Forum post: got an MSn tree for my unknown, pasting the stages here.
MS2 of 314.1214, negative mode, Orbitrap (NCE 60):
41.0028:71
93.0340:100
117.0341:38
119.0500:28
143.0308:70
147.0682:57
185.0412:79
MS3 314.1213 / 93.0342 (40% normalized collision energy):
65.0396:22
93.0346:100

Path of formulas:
C15H18F2NO4-, minus C9H13F2NO3 gives C6H5O-
Adduct: [M-H]-. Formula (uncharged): C15H19F2NO4. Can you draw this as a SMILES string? O=C(O)CCCN1CCOC(c2ccc(OC(F)F)cc2)C1.
